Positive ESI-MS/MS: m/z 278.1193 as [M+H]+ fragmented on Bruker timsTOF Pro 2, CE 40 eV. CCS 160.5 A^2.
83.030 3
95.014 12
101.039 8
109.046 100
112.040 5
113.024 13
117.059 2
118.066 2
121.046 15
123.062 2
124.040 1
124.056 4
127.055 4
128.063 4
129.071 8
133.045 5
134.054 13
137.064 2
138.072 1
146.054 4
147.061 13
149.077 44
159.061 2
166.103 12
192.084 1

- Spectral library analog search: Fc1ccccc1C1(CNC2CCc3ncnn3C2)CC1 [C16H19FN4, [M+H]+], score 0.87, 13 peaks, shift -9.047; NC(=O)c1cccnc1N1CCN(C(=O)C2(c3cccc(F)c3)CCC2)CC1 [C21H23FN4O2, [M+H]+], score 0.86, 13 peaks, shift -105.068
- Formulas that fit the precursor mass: C15H16FNO3 (+2.2 ppm), C12H21Cl2N3 (+2.8 ppm), C15H19NO2S (-5.9 ppm), C9H17FN5O2P (+5.9 ppm), C12H20FNO3S (-10.0 ppm); 22 CHNOPSFCl formulas within 10 ppm
- Identify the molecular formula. C15H16FNO3
- Product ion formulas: 149.077 C10H10F+, 134.054 C9H7F+, 121.046 C8H6F+, 113.024 C5H5O3+, 109.046 C7H6F+
- Proposed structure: O=C(O)C1(C(=O)NCC2(c3ccccc3F)CC2)CC1
